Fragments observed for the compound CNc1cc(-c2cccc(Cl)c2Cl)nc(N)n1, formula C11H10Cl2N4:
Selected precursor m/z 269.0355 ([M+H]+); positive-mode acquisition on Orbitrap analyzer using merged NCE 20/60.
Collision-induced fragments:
54.0338/3 56.0495/22 57.0447/8
81.0446/36 82.0399/11 171.9716/20
185.9872/4 195.9716/4 209.9873/11
227.0139/20 252.0091/13 269.0356/100
